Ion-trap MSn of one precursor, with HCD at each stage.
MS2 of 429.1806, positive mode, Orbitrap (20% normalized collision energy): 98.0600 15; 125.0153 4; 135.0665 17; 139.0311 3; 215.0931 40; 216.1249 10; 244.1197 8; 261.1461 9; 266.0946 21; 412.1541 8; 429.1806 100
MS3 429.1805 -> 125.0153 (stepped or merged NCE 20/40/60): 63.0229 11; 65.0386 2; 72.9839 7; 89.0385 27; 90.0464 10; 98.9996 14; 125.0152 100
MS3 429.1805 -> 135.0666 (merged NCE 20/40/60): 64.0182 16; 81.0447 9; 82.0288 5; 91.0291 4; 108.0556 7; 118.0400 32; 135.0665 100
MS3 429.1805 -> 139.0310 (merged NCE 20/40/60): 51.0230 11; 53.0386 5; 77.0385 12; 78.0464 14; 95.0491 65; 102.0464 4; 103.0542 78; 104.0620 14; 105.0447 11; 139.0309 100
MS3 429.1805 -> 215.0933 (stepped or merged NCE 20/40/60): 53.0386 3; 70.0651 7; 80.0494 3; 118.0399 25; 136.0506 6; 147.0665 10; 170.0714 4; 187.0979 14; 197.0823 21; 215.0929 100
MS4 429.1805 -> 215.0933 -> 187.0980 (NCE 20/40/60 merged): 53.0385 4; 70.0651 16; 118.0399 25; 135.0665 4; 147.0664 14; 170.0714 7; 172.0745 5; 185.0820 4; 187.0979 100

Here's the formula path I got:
C21H26ClN6O2+ -(C14H20N6O2)-> C7H6Cl+
C21H26ClN6O2+ -(C15H19ClN2O2)-> C6H7N4+
C21H26ClN6O2+ -(C13H18N6O2)-> C8H8Cl+
C21H26ClN6O2+ -(C10H15ClN2O)-> C11H11N4O+ -(CO)-> C10H11N4+
Selected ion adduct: [M+H]+. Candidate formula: C21H25ClN6O2. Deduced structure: NC1(C(=O)NC(CCO)c2ccc(Cl)cc2)CCN(c2ncnc3[nH]ccc23)CC1. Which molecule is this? capivasertib.
